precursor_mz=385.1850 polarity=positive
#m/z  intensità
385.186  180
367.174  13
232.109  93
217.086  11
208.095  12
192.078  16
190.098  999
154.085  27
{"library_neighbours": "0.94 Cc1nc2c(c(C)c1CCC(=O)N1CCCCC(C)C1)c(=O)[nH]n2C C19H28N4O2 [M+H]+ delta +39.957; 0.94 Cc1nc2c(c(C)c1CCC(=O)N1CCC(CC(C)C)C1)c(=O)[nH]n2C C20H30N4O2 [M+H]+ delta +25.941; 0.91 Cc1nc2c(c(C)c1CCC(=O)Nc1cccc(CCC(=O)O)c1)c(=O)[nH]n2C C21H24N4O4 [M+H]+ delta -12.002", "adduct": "[M+H]+", "candidate_formulas": "C13H29N4O7P (+0.9 ppm), C18H23F3N4O2 (+1.1 ppm), C17H27F3O6 (+4.6 ppm), C17H33FO4S2 (-7.0 ppm); 81 CHNOPSFCl formulas within 10 ppm", "formula": "C18H23F3N4O2", "groups": "amide, pyridine, piperidine, pyrazole, trifluoromethyl", "smiles": "Cc1nc2c(c(C)c1CCC(=O)N1CCCC(C(F)(F)F)C1)c(=O)[nH]n2C", "instrument": "Bruker timsTOF Pro 2", "collision_energy": "40 eV", "ccs": "183.5"}
